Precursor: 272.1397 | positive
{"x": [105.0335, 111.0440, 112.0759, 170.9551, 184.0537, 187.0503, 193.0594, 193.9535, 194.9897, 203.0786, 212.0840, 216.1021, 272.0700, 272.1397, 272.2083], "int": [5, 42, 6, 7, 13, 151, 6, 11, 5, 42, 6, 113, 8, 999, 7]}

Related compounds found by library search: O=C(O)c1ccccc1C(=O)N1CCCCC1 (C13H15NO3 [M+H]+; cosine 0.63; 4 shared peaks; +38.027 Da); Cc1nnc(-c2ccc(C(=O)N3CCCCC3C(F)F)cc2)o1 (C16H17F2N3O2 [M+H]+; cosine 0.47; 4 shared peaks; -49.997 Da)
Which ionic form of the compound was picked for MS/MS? [M+H]+
Deduce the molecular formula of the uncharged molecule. C15H17N3O2
Formula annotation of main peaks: 187.0503 C10H7N2O2+
Which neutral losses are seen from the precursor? C5H11N (piperidine) to 187.0503
Double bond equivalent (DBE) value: 9
Suggested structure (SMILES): Cc1noc(-c2ccc(C(=O)N3CCCCC3)cc2)n1
Instrument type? Orbitrap ID-X
Which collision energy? NCE 20%
